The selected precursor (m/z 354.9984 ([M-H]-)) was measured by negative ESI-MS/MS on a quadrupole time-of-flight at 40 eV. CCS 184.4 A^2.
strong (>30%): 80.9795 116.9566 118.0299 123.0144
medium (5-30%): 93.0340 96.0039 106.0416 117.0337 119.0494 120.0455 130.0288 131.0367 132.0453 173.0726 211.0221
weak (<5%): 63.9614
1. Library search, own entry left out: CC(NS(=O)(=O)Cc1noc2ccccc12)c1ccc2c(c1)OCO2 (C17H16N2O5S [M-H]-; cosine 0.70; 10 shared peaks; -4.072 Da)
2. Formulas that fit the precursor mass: C14H13ClN2O3S2 (+0.2 ppm), C12H9N2O9P (+3.1 ppm), C15H8N4O3S2 (+5.3 ppm); 164 CHNOPSFCl formulas within 10 ppm
3. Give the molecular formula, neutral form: C14H13ClN2O3S2
4. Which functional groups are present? sulfonamide; benzene ring; thiophene; aryl chloride
5. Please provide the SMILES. CC(NS(=O)(=O)Cc1noc2ccccc12)c1ccc(Cl)s1
